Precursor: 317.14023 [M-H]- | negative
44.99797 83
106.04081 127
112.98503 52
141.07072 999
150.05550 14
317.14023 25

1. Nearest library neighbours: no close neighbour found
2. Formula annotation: C19H18N4O
3. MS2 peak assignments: 141.07072 C11H9-; 106.04081 C5H4N3-
4. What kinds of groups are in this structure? amide; benzene ring; imidazole; pyrazole
5. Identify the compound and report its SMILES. O=C(Cc1cccc2ccccc12)NCCn1ccn2nccc12
6. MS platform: Orbitrap ID-X, MSn scans merged into one pseudo-MS2
7. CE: merged NCE 20/30/40/60
